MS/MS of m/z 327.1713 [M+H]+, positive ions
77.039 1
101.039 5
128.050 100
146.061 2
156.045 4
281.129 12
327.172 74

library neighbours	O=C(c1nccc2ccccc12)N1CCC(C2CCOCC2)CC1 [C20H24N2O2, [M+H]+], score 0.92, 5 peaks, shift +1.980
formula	C19H22N2O3
smiles	CCOC(=O)CC1CCN(C(=O)c2nccc3ccccc23)CC1
name	ethyl 2-[1-(isoquinoline-1-carbonyl)piperidin-4-yl]acetate
instrument	Bruker timsTOF Pro 2
collision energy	stepped 20/40/60 eV
ccs	175.2
